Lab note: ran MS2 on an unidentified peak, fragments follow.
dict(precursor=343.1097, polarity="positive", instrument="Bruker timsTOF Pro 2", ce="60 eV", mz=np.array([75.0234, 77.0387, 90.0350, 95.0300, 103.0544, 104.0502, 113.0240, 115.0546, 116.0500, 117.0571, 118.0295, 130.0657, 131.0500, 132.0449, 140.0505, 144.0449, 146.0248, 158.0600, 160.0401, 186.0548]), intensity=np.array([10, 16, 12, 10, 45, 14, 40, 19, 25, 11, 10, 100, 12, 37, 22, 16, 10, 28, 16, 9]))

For [M+H]+ the neutral molecule weighs 343.1097 - 1.0073 = 342.1024.
Of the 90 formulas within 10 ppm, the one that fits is C18H15FN2O4 (+2.5 ppm, RDBE 12).
Interpreting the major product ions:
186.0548 C11H8NO2+, loss of C7H8FNO2
158.0600 C10H8NO+, loss of C8H8FNO3
144.0449 C9H6NO+, loss of C9H10FNO3
140.0505 C7H7FNO+, loss of C11H9NO3
132.0449 C8H6NO+, loss of C10H10FNO3
116.0500 C8H6N+, loss of C10H10FNO4
95.0300 C6H4F+, loss of C12H12N2O4
77.0387 C6H5+, loss of C12H11FN2O4; phenyl
75.0234 C6H3+, loss of C12H13FN2O4
Fragment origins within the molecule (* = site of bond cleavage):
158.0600 *c1cccc(NC(=O)C2CC2*)c1
140.0505 *C(=O)Nc1cccc(F)c1
95.0300 *c1cccc(F)c1
With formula C18H15FN2O4, the structure that explains the spectrum is O=C(Nc1cccc(F)c1)c1cccc(NC(=O)C2CC2C(=O)O)c1.
